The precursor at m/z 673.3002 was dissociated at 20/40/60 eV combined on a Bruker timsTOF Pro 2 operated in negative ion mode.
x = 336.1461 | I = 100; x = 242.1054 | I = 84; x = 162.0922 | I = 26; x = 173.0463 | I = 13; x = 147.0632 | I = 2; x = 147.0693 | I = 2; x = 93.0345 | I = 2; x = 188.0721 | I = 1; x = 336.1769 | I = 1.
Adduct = [2M-H]-
Formula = C18H19N5O2
Precursor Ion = C36H37N10O4-
Smiles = Cc1nc2ccc(NC(=O)N3CCCC3c3ccc(O)cc3)cn2n1
